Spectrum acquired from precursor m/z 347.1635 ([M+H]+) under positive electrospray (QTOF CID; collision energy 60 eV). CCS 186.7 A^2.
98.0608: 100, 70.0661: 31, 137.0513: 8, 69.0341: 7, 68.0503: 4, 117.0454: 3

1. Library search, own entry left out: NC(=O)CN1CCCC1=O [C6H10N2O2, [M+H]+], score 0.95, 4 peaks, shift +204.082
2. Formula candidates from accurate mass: C23H22O3 (-1.9 ppm), C16H19FN6O2 (+2.5 ppm), C15H26F4O2S (-7.9 ppm), C14H29Cl2FN2O2 (-8.1 ppm); 66 CHNOPSFCl formulas within 10 ppm
3. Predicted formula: C16H19FN6O2
4. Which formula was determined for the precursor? C16H20FN6O2+
5. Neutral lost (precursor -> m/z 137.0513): C9H14N4O2
6. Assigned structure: CC(C)n1nnnc1-c1ccc(NC(=O)CN2CCCC2=O)cc1F
